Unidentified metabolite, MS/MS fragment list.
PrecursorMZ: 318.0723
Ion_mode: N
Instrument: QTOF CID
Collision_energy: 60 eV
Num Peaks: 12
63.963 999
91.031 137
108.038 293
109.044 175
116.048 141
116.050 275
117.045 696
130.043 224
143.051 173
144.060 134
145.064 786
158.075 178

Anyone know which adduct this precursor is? [M-H]-
Which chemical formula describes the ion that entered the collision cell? C15H13FN3O2S-
Mass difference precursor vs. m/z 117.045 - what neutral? C8H8FNO2S
Which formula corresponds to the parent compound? C15H14FN3O2S
Which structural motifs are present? aniline nitrogen, sulfonamide, benzene ring, pyrazole, aryl fluoride
Please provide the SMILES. Cc1cc2[nH]ncc2cc1NS(=O)(=O)Cc1cccc(F)c1
